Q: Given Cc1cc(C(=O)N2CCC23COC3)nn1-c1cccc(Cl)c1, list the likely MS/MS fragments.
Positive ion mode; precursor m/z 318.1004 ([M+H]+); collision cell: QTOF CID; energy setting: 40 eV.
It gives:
+++ (>30%): 219.0326. ++ (5-30%): 155.0609 / 156.0691. + (<5%): 184.0640 / 218.0488.
Ion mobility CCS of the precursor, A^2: 253.7
